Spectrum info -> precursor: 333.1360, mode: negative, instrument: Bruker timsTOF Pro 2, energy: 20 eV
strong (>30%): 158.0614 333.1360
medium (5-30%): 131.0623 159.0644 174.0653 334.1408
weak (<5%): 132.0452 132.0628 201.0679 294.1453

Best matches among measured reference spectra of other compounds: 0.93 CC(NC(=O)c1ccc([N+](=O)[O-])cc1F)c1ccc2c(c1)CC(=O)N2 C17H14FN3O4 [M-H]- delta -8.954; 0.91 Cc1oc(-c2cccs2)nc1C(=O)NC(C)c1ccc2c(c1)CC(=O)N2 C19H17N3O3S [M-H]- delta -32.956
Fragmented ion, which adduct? [M-H]-
Elemental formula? C19H18N4O2
Which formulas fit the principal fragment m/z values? 158.0614 C10H8NO-; 131.0623 C8H7N2-
Inferred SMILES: Cc1ccc2ncc(C(=O)NC(C)c3ccc4c(c3)CC(=O)N4)n2c1
Title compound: 6-methyl-N-[1-(2-oxo-2,3-dihydro-1H-indol-5-yl)ethyl]imidazo[1,2-a]pyridine-3-carboxamide
